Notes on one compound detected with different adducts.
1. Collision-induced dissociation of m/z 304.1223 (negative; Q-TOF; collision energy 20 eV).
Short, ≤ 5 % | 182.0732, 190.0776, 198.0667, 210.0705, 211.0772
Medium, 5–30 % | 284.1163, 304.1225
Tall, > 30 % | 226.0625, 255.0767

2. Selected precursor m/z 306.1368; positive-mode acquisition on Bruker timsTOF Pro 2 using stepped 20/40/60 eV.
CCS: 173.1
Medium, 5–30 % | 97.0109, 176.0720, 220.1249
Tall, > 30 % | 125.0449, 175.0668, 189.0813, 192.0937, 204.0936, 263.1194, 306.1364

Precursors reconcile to 305.1296 from 304.1223 as [M-H]-; 305.1295 from 306.1368 as [M+H]+.
Q: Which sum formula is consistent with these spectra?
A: C14H16FN5O2
Q: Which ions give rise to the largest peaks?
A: from the [M-H]- precursor, 284.1163 C14H14N5O2-, 255.0767 C12H9N5O2-
Q: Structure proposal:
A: CCOCC(=O)Nc1cc(-n2nnnc2C2CC2)ccc1F
